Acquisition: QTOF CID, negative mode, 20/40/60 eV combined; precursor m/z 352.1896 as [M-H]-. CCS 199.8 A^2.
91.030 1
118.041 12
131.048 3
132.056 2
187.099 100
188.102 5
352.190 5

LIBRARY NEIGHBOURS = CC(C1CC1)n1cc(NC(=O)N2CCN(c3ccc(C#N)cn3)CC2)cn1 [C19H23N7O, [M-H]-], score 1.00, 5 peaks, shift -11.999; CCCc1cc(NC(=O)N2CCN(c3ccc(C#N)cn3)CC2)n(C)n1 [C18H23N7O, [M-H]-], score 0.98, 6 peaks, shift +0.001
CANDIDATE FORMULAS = C18H23N7O (+1.3 ppm), C15H24FN7O2 (-1.9 ppm), C14H31N3O5S (-4.4 ppm), C14H29ClFN5O2 (-7.1 ppm); 36 CHNOPSFCl formulas within 10 ppm
FORMULA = C18H23N7O
PRECURSOR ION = C18H22N7O-
SMILES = CC(C)Cn1cc(NC(=O)N2CCN(c3ccc(C#N)cn3)CC2)cn1
